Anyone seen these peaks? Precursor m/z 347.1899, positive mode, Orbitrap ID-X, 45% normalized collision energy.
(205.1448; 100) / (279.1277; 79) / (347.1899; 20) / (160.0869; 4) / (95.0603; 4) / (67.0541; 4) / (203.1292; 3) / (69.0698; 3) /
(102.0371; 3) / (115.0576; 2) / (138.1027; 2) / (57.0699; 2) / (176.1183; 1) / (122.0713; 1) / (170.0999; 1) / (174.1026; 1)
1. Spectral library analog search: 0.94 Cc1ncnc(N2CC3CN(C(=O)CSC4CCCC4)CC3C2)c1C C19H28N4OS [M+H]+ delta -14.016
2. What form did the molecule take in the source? [M+H]+
3. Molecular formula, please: C18H26N4OS
4. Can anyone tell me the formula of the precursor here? C18H27N4OS+
5. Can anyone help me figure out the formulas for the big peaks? 279.1277 C13H19N4OS+, 205.1448 C11H17N4+, 203.1292 C11H15N4+, 160.0869 C9H10N3+, 95.0603 C5H7N2+, 69.0698 C5H9+, 67.0541 C5H7+
6. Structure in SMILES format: Cc1ccc(N2CC3CN(C(=O)CSC4CCCC4)CC3C2)nn1
